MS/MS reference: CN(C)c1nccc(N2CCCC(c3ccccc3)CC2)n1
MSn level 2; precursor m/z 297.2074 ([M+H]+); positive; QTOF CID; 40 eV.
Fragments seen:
297.208	100	C18H25N4+
151.099	17	C7H11N4+
152.106	12	C7H12N4+
91.055	9	C7H7+
122.072	7	C6H8N3+
117.070	7	C9H9+
123.078	7	C6H9N3+
165.114	7	C8H13N4+
131.086	5	C10H11+
179.130	4	C9H15N4+
139.098	3	C6H11N4+
97.077	3
295.192	3
177.114	2	C9H13N4+
163.098	2	C8H11N4+
109.064	2	C5H7N3+
CCS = 175.1
